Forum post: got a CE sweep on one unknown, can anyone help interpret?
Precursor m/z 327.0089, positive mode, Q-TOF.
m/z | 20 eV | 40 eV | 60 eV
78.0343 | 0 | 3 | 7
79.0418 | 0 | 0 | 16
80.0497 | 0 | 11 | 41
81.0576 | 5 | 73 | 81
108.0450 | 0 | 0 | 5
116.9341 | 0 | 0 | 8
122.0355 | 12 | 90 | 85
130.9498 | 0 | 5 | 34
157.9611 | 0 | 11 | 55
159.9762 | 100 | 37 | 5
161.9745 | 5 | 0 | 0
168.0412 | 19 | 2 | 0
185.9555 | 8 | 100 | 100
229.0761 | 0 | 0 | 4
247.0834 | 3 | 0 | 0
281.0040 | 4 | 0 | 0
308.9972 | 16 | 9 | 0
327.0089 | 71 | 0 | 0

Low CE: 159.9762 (C5H7BrN+) most intense. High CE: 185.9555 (C6H5BrNO+) most intense.
Adduct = [M+H]+
Fragments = 308.9972 C11H10BrN4O2+, 185.9555 C6H5BrNO+, 168.0412 C6H6N3O3+, 159.9762 C5H7BrN+, 157.9611 C5H5BrN+, 122.0355 C5H4N3O+, 81.0576 C5H7N+, 80.0497 C5H6N+
Formula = C11H11BrN4O3
Name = 2-[3-(4-bromo-1-methyl-1H-pyrrole-2-amido)-1H-pyrazol-1-yl]acetic acid
Smiles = Cn1cc(Br)cc1C(=O)Nc1ccn(CC(=O)O)n1
